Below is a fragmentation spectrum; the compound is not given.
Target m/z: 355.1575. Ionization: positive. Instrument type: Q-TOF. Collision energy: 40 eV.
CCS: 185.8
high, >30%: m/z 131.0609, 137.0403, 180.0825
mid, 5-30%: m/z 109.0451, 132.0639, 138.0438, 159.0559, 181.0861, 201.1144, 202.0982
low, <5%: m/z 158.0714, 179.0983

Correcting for [M+H]+, the parent compound comes out at 355.1575 - 1.0073 = 354.1502 Da.
10 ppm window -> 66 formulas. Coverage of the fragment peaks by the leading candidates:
C16H20F2N4O3 -0.3 ppm, 100%
C17H24FN2O3P -1.8 ppm, 100%
C18H24ClFN2O2 -2.3 ppm, 98%
C19H19FN4O2 +2.9 ppm, 100%
C19H19FN4O2 or C16H20F2N4O3? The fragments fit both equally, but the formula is C19H19FN4O2 (+2.9 ppm, RDBE 12).
What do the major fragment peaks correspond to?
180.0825 C10H11FNO+, loss of C9H9N3O
179.0983 C10H12FN2+, loss of C9H8N2O2
158.0714 C9H8N3+, loss of C10H12FNO2
137.0403 C8H6FO+, loss of C11H14N4O
131.0609 C8H7N2+, loss of C11H13FN2O2
109.0451 C7H6F+, loss of C12H14N4O2; fluorobenzyl
Which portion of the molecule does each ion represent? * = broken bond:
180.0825 *CCNC(=O)c1ccc(C)c(F)c1
137.0403 *C(=O)c1ccc(C)c(F)c1
131.0609 *Cc1n[nH]c2ccccc12
109.0451 *c1ccc(C)c(F)c1
The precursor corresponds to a C19H19FN4O2 species with structure Cc1ccc(C(=O)NCCNC(=O)Cc2n[nH]c3ccccc23)cc1F.
